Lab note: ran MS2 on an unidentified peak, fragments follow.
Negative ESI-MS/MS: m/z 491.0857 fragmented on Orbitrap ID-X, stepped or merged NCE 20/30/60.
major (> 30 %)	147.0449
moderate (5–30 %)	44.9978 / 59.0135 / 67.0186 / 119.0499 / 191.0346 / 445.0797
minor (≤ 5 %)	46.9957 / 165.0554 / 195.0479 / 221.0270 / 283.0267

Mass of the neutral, [M+HCOO]- basis: 491.0857 - 44.9982 = 446.0875 Da
Formula: C18H22O11S, -1.8 ppm, RDBE 8 (one of 177 candidates at 5 ppm).
Fragment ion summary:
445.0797 C18H21O11S-, loss of formic acid from the adduct (CH2O2)
191.0346 C10H7O4-, loss of C9H16O9S
147.0449 C9H7O2-, loss of C10H16O11S
119.0499 C8H7O-, loss of C11H16O12S
67.0186 C4H3O-, loss of C15H20O12S
59.0135 C2H3O2-, loss of C17H20O11S; acetate or sugar cross-ring ion
44.9978 CHO2-, loss of C18H22O11S
Which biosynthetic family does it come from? Terpenoids; Monoterpenoids
Top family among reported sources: Rubiaceae
Identity: Paederoside, C18H22O11S, structure CSC(=O)OCC1=CC2OC(=O)C3=COC(OC4OC(CO)C(O)C(O)C4O)C1C32.
Positional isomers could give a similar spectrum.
